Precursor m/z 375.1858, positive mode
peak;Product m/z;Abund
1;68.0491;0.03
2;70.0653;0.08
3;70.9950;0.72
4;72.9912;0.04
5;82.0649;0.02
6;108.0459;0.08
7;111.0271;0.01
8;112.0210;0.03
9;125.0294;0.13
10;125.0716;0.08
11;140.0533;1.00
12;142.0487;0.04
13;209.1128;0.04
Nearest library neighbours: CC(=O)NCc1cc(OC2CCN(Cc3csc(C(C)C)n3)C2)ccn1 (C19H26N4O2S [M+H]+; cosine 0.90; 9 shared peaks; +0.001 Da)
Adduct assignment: [M+H]+
Neutral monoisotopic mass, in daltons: 374.1776
Formula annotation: C19H26N4O2S
Substructure-indicative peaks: 70.0653 = pyrrolinium (proline/pyrrolidine immonium)
What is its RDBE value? 9
SMILES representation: CCCc1nc(CN2CCC(Oc3ccnc(CNC(C)=O)c3)C2)cs1
Instrument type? Bruker timsTOF Pro 2
Collision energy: 60 eV
Collision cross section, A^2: 188.6
